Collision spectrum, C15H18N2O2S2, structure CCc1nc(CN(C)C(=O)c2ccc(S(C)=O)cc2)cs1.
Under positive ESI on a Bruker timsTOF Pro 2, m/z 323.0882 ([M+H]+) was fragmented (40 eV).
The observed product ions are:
70.995: 35; 92.026: 4; 120.021: 9; 121.029: 26; 126.038: 100 "C6H8NS+"; 151.993: 6 "C7H4O2S+"; 167.017: 14 "C8H7O2S+"
